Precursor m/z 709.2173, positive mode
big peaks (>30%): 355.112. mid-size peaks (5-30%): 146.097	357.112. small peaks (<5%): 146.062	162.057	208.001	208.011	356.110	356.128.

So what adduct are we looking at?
[2M+H]+
Predicted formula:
C19H18N2O3S
Fragment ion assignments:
146.097 C10H12N+
Structure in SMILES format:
CC1c2ccccc2CCN1S(=O)(=O)c1ccc2[nH]c(=O)ccc2c1
Instrument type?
Bruker timsTOF Pro 2
CE:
stepped 20/40/60 eV
Collision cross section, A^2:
277.7
